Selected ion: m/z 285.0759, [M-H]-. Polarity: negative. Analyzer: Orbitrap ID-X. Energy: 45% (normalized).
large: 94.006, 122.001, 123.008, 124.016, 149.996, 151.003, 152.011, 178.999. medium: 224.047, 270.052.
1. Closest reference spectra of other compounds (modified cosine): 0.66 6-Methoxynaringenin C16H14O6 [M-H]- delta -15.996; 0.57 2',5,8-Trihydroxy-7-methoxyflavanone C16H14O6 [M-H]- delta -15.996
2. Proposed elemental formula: C16H14O5
3. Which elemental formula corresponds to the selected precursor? C16H13O5-
4. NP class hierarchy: Shikimates and Phenylpropanoids > Flavonoids > Dihydroflavonols
5. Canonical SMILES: COc1cc2c(cc1O)OC(c1ccccc1)C(O)C2=O
6. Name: 7-Hydroxy-6-methoxydihydroflavonol
7. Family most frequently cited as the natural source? Rhytismataceae
